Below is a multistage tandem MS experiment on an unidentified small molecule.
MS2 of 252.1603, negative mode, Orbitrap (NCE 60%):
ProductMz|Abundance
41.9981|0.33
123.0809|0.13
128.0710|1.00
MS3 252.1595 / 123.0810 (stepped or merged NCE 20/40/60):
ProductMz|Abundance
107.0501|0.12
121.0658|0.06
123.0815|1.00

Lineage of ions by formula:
C14H22NO3-, minus C6H11NO2 gives C8H11O-
Which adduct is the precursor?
[M-H]-
Chemical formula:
C14H23NO3
Connectivity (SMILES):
CC1(C)C(C(=O)N2CCC(C(=O)O)CC2)C1(C)C
